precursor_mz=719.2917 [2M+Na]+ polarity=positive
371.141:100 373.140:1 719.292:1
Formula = C18H24N2O3S
Rdbe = 8
Instrument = Bruker timsTOF Pro 2
Collision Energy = 20 eV
Ccs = 281.5
